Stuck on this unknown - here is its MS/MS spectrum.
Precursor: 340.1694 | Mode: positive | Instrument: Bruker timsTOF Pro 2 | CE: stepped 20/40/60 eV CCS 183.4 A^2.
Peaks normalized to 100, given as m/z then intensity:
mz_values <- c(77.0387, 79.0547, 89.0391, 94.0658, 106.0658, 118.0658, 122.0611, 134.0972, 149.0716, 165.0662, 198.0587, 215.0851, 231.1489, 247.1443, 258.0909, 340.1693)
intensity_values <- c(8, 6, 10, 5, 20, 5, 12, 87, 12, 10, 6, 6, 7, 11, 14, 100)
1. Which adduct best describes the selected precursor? [M+H]+
2. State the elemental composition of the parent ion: C16H26N3O3S+
3. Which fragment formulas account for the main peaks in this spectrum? 258.0909 C10H16N3O3S+, 231.1489 C14H19N2O+, 149.0716 C8H9N2O+, 122.0611 C7H8NO+, 106.0658 C7H8N+, 89.0391 C7H5+, 79.0547 C6H7+, 77.0387 C6H5+
4. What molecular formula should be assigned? C16H25N3O3S
5. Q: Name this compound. 1-cyclohexyl-3-{[4-(dimethylsulfamoyl)phenyl]methyl}urea
6. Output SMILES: CN(C)S(=O)(=O)c1ccc(CNC(=O)NC2CCCCC2)cc1
